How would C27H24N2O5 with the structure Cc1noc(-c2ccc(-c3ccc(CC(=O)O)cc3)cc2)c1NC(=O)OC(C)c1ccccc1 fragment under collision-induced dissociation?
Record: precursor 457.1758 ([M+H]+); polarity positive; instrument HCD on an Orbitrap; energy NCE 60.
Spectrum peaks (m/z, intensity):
264.1024 / 11, 239.0709 / 18
219.1049 / 5, 218.0971 / 5
165.0703 / 11, 105.0699 / 100
103.0543 / 6, 79.0543 / 8
